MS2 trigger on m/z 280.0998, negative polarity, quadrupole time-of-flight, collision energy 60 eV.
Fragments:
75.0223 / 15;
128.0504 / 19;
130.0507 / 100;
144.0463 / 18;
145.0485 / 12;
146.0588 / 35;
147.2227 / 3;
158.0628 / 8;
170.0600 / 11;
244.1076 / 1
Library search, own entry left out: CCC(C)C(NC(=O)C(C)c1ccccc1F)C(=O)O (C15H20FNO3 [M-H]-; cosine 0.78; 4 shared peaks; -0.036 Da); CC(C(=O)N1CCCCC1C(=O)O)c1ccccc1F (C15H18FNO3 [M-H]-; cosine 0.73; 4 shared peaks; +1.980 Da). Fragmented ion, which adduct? [M-H]-. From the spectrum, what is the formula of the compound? C14H16FNO4. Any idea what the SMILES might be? O=C(O)C1CN(C(=O)CCc2ccccc2F)CCO1. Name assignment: 4-[3-(2-fluorophenyl)propanoyl]morpholine-2-carboxylic acid.
